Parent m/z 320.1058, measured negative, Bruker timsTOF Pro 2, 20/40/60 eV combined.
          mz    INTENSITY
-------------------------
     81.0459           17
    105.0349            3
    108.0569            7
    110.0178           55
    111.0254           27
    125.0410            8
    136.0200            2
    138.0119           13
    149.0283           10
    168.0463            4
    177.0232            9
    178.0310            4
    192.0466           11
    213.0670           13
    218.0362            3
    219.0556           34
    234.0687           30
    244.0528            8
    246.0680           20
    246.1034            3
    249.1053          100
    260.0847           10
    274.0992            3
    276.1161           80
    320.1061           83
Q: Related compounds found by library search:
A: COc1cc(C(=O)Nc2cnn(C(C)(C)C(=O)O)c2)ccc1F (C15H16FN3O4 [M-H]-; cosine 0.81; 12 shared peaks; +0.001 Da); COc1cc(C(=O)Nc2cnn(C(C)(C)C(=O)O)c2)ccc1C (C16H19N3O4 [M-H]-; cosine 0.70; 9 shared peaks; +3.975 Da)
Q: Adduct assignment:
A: [M-H]-
Q: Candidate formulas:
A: C15H16FN3O4 (+1.8 ppm), C11H20F4NO3P (+4.3 ppm), C13H15F4N3O2 (+9.5 ppm); 51 CHNOPSFCl formulas within 10 ppm
Q: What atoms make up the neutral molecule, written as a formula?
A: C15H16FN3O4
Q: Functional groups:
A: carboxylic acid; amide; methoxy; benzene ring; pyrazole; aryl fluoride
Q: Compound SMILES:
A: COc1ccc(C(=O)Nc2cnn(C(C)(C)C(=O)O)c2)cc1F
